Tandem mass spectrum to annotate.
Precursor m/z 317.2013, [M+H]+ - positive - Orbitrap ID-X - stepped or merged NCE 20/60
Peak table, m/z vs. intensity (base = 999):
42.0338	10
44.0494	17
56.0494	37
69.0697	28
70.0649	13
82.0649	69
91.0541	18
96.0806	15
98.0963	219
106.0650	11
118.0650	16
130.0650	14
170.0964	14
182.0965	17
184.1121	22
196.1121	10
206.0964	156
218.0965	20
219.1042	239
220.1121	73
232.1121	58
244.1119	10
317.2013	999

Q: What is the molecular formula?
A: C22H24N2
Q: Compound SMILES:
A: c1ccc(-c2cc(CCC3CCNCC3)c3ccccc3n2)cc1
Q: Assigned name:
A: Pipequaline
